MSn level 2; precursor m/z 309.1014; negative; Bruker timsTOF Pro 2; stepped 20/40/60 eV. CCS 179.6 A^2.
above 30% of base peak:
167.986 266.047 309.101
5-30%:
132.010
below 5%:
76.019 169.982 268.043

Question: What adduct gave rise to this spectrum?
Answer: [M-H]-
Question: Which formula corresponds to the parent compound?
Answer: C15H19ClN2O3
Question: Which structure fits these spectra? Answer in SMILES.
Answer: c1cc(NC(=O)C2CCCC(=O)N2)c(Cl)cc1OC(C)C
Question: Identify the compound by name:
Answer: (2R)-N-[2-chloro-4-(propan-2-yloxy)phenyl]-6-oxopiperidine-2-carboxamide
